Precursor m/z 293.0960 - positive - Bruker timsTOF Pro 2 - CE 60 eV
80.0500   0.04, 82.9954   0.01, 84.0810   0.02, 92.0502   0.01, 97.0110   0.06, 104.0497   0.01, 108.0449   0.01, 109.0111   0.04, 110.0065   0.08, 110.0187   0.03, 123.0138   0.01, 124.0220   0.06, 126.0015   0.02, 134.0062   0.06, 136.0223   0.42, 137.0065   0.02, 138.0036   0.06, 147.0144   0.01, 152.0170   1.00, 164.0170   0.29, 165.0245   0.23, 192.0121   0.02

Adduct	[M+H]+
Candidate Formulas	C10H19ClF2O5 (-0.6 ppm), C9H19F3N2OS2 (-1.3 ppm), C14H16N2O3S (+1.9 ppm), C19H13FO2 (-4.2 ppm), C14H13FN2O4 (+9.5 ppm); 46 CHNOPSFCl formulas within 10 ppm
Formula	C14H16N2O3S
Fragments	165.0245 C8H7NOS+; 164.0170 C8H6NOS+; 152.0170 C7H6NOS+; 136.0223 C7H6NS+; 134.0062 C7H4NS+; 124.0220 C6H6NS+; 80.0500 C5H6N+
Smiles	O=C(Cn1ccc(=O)c2sccc21)NCC1CCCO1
Name	2-{7-oxo-4H,7H-thieno[3,2-b]pyridin-4-yl}-N-[(oxolan-2-yl)methyl]acetamide
